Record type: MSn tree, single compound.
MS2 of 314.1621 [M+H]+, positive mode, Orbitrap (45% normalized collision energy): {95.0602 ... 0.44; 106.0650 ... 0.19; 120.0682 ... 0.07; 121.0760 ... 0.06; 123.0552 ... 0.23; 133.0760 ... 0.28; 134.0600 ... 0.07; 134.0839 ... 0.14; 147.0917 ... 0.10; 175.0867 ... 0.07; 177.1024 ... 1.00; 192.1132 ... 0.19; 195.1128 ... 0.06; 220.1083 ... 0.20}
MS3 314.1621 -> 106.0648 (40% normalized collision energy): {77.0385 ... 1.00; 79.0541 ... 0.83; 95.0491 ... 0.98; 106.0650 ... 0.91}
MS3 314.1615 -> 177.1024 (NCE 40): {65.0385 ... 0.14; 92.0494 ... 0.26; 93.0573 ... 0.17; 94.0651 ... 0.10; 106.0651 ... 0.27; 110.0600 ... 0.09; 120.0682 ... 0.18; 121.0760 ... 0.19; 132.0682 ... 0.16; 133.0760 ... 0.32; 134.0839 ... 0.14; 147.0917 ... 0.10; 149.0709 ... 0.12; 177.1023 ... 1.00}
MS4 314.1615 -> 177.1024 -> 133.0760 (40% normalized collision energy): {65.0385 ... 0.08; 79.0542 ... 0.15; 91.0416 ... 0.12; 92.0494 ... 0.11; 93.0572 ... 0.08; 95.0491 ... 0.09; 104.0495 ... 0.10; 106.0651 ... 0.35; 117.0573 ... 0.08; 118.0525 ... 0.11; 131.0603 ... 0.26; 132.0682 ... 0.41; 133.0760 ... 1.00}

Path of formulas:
C16H20N5O2+ -(C6H7N3O)-> C10H13N2O+ -(C2H4O)-> C8H9N2+
Which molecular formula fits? C16H19N5O2. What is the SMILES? Cc1cc(C(=O)NCc2cccc(N3CCOCC3)n2)cnn1.
